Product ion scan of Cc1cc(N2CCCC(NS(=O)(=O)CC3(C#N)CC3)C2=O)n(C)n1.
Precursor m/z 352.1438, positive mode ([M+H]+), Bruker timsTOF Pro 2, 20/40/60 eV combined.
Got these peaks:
[96.069]=5.5 "C5H8N2+"
[109.077]=5.0 "C6H9N2+"
[112.088]=5.0 "C5H10N3+"
[113.072]=6.3 "C5H9N2O+"
[122.072]=9.6 "C6H8N3+"
[123.092]=3.7 "C7H11N2+"
[124.088]=23.7 "C6H10N3+"
[136.088]=14.5 "C7H10N3+"
[137.095]=13.9
[138.067]=4.6 "C6H8N3O+"
[164.119]=22.2 "C9H14N3+"
[179.130]=3.6 "C9H15N4+"
[191.130]=13.0 "C10H15N4+"
[207.124]=3.9 "C10H15N4O+"
[288.182]=3.8
[352.144]=100.0 "C15H22N5O3S+"
CCS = 175.6
